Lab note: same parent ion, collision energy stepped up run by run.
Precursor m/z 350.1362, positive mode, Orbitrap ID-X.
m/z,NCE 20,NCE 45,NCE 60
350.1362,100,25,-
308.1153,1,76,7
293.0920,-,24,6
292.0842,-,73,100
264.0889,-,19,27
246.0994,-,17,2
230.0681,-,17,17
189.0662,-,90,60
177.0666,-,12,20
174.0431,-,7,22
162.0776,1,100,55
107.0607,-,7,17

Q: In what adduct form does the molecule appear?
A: [M+H]+
Q: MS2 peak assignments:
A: 189.0662 C10H9N2O2+, 177.0666 C9H9N2O2+, 174.0431 C9H6N2O2+, 162.0776 C7H8N5+
Q: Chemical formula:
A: C17H15N7O2
Q: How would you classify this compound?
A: Diazanaphthalenes / Benzodiazines
Q: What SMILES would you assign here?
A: c1(-c2nc(N)n(-c3ncnc4cc(OC)c(OC)cc34)n2)ccccn1
